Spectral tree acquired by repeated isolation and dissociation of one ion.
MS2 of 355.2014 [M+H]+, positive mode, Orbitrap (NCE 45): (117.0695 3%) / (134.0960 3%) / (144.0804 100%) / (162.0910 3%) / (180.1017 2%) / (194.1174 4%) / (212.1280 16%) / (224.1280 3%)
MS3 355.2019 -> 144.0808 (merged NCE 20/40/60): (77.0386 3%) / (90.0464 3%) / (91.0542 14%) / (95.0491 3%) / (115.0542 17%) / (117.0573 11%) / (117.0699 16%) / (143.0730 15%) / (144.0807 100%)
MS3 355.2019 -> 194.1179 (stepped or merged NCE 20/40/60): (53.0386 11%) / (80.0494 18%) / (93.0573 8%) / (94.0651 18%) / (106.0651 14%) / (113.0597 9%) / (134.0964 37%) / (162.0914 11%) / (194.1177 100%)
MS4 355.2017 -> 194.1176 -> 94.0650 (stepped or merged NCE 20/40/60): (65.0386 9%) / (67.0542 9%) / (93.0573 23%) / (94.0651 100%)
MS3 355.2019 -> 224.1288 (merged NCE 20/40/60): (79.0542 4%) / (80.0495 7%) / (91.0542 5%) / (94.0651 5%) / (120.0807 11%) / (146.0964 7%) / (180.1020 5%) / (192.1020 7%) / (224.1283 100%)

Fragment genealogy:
C21H27N2O3+ -(C11H17NO3)-> C10H10N+
C21H27N2O3+ -(C10H11NO)-> C11H16NO2+ -(C5H8O2)-> C6H8N+
C21H27N2O3+ -(C9H9N)-> C12H18NO3+
FORMULA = C21H26N2O3
CLASS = Yohimbine alkaloids
NP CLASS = Alkaloids / Tryptophan alkaloids / Yohimbine-like alkaloids
SMILES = COC(=O)C1C(O)CCC2CN3CCc4c([nH]c5ccccc45)C3CC21
REPORTED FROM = Catharanthus roseus, Rauvolfia serpentina, Uncaria callophylla, Catharanthus lanceus, among others
